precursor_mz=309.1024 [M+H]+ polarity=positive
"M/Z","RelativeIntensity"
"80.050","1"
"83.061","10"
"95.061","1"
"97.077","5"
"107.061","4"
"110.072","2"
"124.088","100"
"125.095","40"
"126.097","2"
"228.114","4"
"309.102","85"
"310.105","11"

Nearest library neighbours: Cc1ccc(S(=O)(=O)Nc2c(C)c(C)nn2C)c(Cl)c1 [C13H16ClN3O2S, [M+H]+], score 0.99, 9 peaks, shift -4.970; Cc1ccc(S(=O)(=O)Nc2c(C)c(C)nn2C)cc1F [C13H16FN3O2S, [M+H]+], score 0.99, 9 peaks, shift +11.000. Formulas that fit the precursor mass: C9H19ClF2N2O5 (+0.2 ppm), C8H19F2N2O6P (+0.8 ppm), C8H11F3N8O2 (-1.9 ppm), C13H16N4O3S (+2.6 ppm); 55 CHNOPSFCl formulas within 10 ppm. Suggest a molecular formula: C13H16N4O3S. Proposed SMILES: Cc1nn(C)c(NS(=O)(=O)c2ccc(C(N)=O)cc2)c1C. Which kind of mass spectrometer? Bruker timsTOF Pro 2. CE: 20/40/60 eV combined. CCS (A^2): 171.1.
